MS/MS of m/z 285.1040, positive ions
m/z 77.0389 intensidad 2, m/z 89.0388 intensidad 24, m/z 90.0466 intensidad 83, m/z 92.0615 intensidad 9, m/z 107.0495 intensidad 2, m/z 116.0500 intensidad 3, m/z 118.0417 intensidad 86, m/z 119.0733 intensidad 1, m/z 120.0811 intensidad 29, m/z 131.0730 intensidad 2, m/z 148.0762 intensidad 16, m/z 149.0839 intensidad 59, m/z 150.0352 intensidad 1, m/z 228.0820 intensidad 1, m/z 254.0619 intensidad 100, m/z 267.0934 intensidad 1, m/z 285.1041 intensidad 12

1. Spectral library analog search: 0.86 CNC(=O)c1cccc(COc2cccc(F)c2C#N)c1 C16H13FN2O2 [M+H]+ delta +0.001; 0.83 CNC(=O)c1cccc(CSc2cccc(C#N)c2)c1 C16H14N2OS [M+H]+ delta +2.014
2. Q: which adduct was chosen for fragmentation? [M+H]+
3. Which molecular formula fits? C16H13FN2O2
4. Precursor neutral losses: CH5N (methylamine) to 254.0619
5. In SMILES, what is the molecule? CNC(=O)c1ccc(COc2cccc(F)c2C#N)cc1
6. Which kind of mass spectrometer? Bruker timsTOF Pro 2
7. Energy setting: 20/40/60 eV combined
8. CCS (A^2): 158.5
